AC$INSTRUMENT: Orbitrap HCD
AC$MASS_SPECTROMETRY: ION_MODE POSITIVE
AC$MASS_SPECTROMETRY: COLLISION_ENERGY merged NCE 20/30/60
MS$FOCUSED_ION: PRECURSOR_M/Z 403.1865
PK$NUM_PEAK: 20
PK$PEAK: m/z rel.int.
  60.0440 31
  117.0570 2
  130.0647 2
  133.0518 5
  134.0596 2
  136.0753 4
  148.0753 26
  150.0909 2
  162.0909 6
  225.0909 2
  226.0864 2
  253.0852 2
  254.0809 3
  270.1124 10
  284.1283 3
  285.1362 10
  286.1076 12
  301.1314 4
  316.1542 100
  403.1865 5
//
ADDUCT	[M+H]+
CANDIDATE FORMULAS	C21H26N2O6 (+0.3 ppm), C12H28F2N8OS2 (-0.8 ppm), C11H24F2N8O6 (+1.3 ppm), C19H26ClF3N4 (-1.5 ppm), C14H32ClFN6S2 (-2.5 ppm); 56 CHNOPSFCl formulas within 5 ppm
FORMULA	C21H26N2O6
FRAGMENTS	316.1542 C18H22NO4+; 148.0753 C9H10NO+; 60.0440 C2H6NO+
NEUTRAL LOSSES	C3H5NO2 (a serine residue) to 316.1542
CLASS	Phenylpropanoids and polyketides > Stilbenes
SMILES	COc1ccc(C=Cc2cc(OC)c(OC)c(OC)c2)cc1NC(=O)C(N)CO
NAME	Ombrabulin
